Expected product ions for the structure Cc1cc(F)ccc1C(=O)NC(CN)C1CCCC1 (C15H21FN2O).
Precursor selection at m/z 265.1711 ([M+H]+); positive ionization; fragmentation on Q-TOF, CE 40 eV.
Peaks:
productMz 83.0300; i 4 | productMz 95.0863; i 4; ann C7H11+ | productMz 109.0456; i 44; ann C7H6F+ | productMz 136.0566; i 3; ann C8H7FN+ | productMz 137.0404; i 100; ann C8H6FO+ | productMz 154.0671; i 2; ann C8H9FNO+ | productMz 248.1454; i 5; ann C15H19FNO+
CCS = 167.0
